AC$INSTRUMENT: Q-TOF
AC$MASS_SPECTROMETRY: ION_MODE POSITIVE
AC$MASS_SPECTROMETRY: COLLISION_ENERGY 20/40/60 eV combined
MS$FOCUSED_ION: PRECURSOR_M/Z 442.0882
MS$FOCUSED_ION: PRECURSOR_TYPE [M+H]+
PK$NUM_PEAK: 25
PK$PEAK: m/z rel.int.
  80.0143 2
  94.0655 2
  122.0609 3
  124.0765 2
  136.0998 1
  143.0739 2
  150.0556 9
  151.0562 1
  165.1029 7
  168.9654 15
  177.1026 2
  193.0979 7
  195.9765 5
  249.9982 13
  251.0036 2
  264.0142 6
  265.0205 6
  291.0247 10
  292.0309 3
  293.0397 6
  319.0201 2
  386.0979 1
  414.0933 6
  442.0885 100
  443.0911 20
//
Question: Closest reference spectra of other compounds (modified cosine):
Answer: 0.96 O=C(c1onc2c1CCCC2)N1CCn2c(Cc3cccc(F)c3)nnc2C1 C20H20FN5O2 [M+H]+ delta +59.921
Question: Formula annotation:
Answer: C20H20BrN5O2
Question: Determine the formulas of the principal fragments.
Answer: 291.0247 C12H12BrN4+; 249.9982 C10H9BrN3+; 193.0979 C10H13N2O2+; 168.9654 C7H6Br+; 150.0556 C8H8NO2+
Question: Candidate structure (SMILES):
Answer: c1ccc(Br)cc1Cc1nnc2n1CCN(C(=O)c1onc3c1CCCC3)C2
